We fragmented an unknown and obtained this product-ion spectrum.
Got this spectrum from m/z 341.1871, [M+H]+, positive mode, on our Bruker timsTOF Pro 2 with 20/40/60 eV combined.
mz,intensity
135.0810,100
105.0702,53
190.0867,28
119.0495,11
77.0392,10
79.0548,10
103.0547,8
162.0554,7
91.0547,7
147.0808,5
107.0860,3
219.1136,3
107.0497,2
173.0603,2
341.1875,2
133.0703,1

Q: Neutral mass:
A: 340.1787
Q: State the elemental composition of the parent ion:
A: C20H25N2O3+
Q: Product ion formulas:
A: 190.0867 C11H12NO2+; 162.0554 C9H8NO2+; 135.0810 C9H11O+; 119.0495 C8H7O+; 105.0702 C8H9+; 103.0547 C8H7+; 79.0548 C6H7+; 77.0392 C6H5+
Q: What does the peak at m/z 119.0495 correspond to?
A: C8H7O+
Q: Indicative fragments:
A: 91.0547 = benzyl/tropylium, 77.0392 = phenyl
Q: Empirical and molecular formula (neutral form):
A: C20H24N2O3
Q: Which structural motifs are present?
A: methoxy; urea; benzene ring; pyrrolidine
Q: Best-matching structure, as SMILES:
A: COc1cc(C)ccc1CNC(=O)N1CCC(Oc2ccccc2)C1
